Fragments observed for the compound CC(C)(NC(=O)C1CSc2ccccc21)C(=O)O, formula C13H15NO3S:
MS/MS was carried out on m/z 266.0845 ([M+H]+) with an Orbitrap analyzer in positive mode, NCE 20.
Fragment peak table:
|m/z (Th)|Rel. Int.|
|:---|:---|
|58.0651|487|
|104.0706|549|
|135.0264|999|
|220.0796|456|
|248.0744|29|
|266.0851|71|
